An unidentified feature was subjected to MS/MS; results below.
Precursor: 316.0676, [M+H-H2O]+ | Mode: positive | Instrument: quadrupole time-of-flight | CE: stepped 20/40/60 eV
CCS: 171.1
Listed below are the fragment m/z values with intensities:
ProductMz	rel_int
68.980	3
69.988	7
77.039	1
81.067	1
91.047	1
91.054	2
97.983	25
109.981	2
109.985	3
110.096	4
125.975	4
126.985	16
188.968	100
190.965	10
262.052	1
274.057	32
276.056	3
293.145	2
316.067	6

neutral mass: 333.0705
formula: C13H19NO5S2
name: 3-[1-(5-methanesulfonylthiophen-2-yl)-N-(2-methylpropyl)formamido]propanoic acid
smiles: CC(C)CN(CCC(=O)O)C(=O)c1ccc(S(C)(=O)=O)s1
